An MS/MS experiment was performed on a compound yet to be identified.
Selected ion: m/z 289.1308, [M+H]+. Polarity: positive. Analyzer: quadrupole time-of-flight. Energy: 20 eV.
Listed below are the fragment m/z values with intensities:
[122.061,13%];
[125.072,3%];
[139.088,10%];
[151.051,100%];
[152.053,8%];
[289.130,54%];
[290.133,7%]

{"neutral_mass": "288.1222", "precursor_ion": "C14H17N4O3+", "fragments": "151.051 C7H7N2O2+, 139.088 C7H11N2O+, 122.061 C7H8NO+", "formula": "C14H16N4O3", "rdbe": "9", "groups": "methoxy, urea, pyridine", "name": "3-(6-methoxypyridin-3-yl)-1-[(2-methoxypyridin-3-yl)methyl]urea", "smiles": "O(C)c1ncccc1CNC(=O)Nc1ccc(OC)nc1"}
